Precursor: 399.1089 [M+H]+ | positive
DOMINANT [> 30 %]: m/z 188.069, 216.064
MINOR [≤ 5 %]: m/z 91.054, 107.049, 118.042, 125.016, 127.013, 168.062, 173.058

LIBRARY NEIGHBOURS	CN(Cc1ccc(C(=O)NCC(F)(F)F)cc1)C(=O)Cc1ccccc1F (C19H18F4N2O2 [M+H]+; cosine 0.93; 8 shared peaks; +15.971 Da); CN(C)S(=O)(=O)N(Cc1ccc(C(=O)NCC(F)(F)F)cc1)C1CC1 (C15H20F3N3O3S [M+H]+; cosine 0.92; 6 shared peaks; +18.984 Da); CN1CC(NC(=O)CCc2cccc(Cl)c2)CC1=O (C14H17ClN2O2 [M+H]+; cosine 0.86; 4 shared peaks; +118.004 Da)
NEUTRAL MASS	398.1009
FORMULA	C19H18ClF3N2O2
FRAGMENTS	216.064 C10H9F3NO+; 188.069 C9H9F3N+
SMILES	C(NC(=O)c1ccc(CN(C)C(=O)Cc2ccc(Cl)cc2)cc1)C(F)(F)F
INSTRUMENT	Bruker timsTOF Pro 2
COLLISION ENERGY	40 eV
CCS	201.7
